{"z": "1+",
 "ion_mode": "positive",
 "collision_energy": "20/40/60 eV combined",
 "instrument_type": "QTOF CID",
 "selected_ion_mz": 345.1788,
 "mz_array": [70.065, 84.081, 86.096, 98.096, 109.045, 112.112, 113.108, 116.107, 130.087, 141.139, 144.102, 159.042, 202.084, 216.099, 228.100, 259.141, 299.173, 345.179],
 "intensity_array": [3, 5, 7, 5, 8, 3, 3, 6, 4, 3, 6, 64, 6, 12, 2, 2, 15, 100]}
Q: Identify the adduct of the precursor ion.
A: [M+H]+
Q: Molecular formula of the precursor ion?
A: C17H24F3N2O2+
Q: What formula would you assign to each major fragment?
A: 299.173 C16H22F3N2+; 216.099 C11H13F3N+; 159.042 C8H6F3+
Q: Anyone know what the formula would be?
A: C17H23F3N2O2
Q: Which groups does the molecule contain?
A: carboxylic acid; tertiary amine; benzene ring; trifluoromethyl
Q: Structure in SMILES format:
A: CCC(C(=O)O)N1CCCN(Cc2ccc(C(F)(F)F)cc2)CC1
